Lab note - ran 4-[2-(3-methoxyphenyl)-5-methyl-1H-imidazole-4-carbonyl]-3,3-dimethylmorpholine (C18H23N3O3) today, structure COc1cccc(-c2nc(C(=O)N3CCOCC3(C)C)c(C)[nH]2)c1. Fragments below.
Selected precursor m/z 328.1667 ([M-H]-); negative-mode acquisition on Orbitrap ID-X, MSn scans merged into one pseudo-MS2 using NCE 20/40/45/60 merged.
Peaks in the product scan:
**Abundant [> 30 %]** 90.0349, 144.0692 [C9H8N2-], 172.0641 [C10H8N2O-], 187.0875 [C11H11N2O-], 256.1089 [C14H14N3O2-], 328.1663 [C18H22N3O3-]
**Less abundant [5–30 %]** 118.0299, 143.0614 [C9H7N2-], 186.0797 [C11H10N2O-], 231.0772, 241.0854, 313.1430 [C17H19N3O3-]
**Low abundance [≤ 5 %]** 41.9983 [CNO-], 187.0513 [C10H7N2O2-], 199.0513 [C11H7N2O2-], 200.0590 [C11H8N2O2-]
